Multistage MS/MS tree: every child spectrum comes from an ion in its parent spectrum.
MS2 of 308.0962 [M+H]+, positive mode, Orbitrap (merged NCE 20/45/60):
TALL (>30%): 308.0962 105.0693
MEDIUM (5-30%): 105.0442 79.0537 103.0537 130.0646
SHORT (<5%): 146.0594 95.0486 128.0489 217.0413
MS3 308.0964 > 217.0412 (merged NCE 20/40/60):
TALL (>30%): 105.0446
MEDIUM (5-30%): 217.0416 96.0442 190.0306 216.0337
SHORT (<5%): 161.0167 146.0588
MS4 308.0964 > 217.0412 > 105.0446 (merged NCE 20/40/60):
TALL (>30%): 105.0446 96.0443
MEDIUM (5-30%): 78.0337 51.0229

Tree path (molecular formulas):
C16H14N5S+ -(C7H7)-> C9H7N5S+
Elemental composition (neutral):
C16H13N5S
Elucidated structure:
c1cccc(CCc2nn3c(-c4ccccn4)nnc3s2)c1
